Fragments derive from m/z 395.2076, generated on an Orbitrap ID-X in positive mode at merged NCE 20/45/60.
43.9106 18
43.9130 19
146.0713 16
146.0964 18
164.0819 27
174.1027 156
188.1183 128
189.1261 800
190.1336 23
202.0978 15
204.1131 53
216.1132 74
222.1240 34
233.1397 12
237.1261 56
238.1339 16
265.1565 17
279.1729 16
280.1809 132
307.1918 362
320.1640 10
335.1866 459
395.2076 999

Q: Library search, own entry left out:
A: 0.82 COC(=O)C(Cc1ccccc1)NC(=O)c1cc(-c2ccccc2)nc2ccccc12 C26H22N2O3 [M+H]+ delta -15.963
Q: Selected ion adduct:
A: [M+H]+
Q: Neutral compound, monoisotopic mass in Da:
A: 394.2005
Q: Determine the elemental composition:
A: C22H26N4O3
Q: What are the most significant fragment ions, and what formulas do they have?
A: 335.1866 C20H23N4O+, 307.1918 C19H23N4+, 189.1261 C11H15N3+
Q: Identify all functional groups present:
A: ester, amide, methoxy, benzene ring, pyridine, pyrazole
Q: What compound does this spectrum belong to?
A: EiM08-20278
Q: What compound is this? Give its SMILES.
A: COC(=O)C(Cc1ccccc1)NC(=O)c1cc(C(C)C)nc2c1c(C)nn2C
